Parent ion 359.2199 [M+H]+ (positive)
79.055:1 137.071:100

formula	C18H26N6O2
smiles	COCc1n[nH]c(C2CN(C(=O)c3c(C)nn(C)c3C)CC2C2CC2)n1
instrument	Bruker timsTOF Pro 2
collision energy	60 eV
ccs	188.3
